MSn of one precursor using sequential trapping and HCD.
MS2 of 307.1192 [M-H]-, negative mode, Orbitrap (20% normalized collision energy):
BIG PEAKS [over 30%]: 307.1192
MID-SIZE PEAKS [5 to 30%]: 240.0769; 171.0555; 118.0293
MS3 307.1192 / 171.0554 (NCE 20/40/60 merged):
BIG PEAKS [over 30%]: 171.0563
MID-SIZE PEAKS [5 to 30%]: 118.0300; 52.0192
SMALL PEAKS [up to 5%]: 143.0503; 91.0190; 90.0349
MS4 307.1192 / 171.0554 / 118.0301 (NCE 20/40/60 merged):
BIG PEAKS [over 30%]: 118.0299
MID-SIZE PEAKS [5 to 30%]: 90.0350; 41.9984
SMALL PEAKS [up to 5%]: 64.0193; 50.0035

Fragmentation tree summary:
C17H15N4O2-, minus C7H8N2O gives C10H7N2O-, minus C3H3N gives C7H4NO-
Composition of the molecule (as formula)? C17H16N4O2. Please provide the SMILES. O=C(NCCn1cccc1)c1[nH]nc2c1COc1ccccc1-2.
